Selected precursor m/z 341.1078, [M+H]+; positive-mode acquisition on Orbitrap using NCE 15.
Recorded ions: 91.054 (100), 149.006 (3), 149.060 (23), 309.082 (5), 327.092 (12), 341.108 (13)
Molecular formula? C17H16N4O2S. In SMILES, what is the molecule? COC(=O)c1ccc(CSc2nnnn2Cc2ccccc2)cc1.
